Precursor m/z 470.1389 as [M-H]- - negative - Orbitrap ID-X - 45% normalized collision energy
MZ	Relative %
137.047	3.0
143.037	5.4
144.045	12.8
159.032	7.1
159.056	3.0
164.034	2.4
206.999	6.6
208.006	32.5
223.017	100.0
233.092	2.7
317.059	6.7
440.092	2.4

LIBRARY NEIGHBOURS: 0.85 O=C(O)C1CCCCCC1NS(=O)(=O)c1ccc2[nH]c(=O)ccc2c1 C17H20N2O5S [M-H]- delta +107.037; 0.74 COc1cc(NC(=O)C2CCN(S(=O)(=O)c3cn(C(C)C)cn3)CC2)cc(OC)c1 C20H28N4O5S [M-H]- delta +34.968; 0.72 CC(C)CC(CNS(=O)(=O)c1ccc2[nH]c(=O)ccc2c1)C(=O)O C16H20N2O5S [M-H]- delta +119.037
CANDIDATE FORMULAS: C15H26F5N3O6S (-0.2 ppm), C23H25N3O6S (-0.5 ppm), C14H25N5O13 (+2.7 ppm); 149 CHNOPSFCl formulas within 5 ppm
FORMULA: C23H25N3O6S
PRECURSOR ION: C23H24N3O6S-
GROUPS: amide; methoxy; sulfonamide; benzene ring; pyridine; piperidine
SMILES: COc1ccc(NC(=O)C2CCN(S(=O)(=O)c3ccc4[nH]c(=O)ccc4c3)CC2)c(OC)c1
